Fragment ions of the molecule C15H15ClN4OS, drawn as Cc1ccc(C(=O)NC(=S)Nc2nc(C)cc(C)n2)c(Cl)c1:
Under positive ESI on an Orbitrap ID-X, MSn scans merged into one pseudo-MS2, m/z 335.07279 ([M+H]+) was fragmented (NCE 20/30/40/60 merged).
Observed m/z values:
strong (>30%): 67.02896 125.07063 166.04314
medium (5-30%): 66.03368 80.04934 82.06495 89.03838 98.99942 107.06016 125.01500 153.00988 335.07379
